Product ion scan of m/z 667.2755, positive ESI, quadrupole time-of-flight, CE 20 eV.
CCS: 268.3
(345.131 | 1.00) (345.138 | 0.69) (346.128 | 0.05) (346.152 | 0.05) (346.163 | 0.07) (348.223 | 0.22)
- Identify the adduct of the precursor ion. [2M+Na]+
- What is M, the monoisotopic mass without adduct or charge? 322.1430
- Based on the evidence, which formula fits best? C18H18N4O2
